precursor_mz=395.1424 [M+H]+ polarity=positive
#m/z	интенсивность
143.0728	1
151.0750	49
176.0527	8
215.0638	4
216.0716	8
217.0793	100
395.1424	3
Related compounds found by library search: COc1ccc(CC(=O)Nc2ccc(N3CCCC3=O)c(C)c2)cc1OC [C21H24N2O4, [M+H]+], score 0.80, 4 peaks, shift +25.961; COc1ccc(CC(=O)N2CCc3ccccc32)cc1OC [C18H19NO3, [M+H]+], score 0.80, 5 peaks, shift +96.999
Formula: C22H22N2O3S
Connectivity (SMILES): COc1cc(CC(=O)N2CCc3cc(-c4csc(C)n4)ccc32)cc(OC)c1
Name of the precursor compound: 2-(3,5-DIMETHOXYPHENYL)-1-[5-(2-METHYL-1,3-THIAZOL-4-YL)-2,3-DIHYDRO-1H-INDOL-1-YL]ETHAN-1-ONE
Which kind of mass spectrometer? Orbitrap ID-X
Collision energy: NCE 45
